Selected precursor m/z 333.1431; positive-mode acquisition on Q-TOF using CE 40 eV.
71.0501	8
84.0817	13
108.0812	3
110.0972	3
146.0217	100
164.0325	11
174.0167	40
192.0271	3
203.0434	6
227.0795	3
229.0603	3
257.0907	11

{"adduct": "[M+H]+", "candidate_formulas": "C15H19F3N2O3 (+3.2 ppm), C12H26ClFN2O3S (+6.5 ppm), C18H18F2N2O2 (+6.6 ppm), C8H25ClN8S2 (+7.9 ppm); 62 CHNOPSFCl formulas within 10 ppm", "formula": "C15H19F3N2O3", "name": "6-(methoxymethyl)-2,2-dimethyl-4-[5-(trifluoromethyl)pyridine-2-carbonyl]morpholine", "smiles": "COCC1CN(C(=O)c2ccc(C(F)(F)F)cn2)CC(C)(C)O1"}
